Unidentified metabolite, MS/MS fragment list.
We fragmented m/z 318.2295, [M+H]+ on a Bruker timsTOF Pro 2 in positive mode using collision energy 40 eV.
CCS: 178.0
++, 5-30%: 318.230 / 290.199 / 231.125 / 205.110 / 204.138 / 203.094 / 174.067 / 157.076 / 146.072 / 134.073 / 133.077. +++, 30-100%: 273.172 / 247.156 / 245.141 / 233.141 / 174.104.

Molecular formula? C17H27N5O
Identify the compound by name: (3R)-1-[5,6-dimethyl-2-(3-methylazetidine-1-carbonyl)pyrimidin-4-yl]-N,N-dimethylpyrrolidin-3-amine
Give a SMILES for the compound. Cc1nc(C(=O)N2CC(C)C2)nc(N2CCC(N(C)C)C2)c1C
